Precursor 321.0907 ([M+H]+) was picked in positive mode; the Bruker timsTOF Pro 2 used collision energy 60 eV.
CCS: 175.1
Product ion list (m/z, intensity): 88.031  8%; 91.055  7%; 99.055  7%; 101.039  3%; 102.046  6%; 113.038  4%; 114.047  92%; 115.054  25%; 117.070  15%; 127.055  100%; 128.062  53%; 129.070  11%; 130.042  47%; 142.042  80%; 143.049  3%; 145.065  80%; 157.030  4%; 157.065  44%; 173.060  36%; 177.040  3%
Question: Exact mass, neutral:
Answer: 320.0831
Question: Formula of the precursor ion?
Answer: C15H17N2O4S+
Question: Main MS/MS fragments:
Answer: 145.065 C10H9O+, 127.055 C10H7+, 114.047 C9H6+
Question: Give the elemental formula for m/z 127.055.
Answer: C10H7+
Question: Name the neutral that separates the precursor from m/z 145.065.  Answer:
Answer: C5H8N2O3S
Question: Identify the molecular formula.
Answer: C15H16N2O4S
Question: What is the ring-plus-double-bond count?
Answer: 9
Question: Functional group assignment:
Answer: lactam; methoxy; sulfonamide; benzene ring; piperazine
Question: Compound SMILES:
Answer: COc1ccc(S(=O)(=O)N2CCNC(=O)C2)c2ccccc12
Question: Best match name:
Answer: 4-[(4-methoxynaphthalen-1-yl)sulfonyl]piperazin-2-one
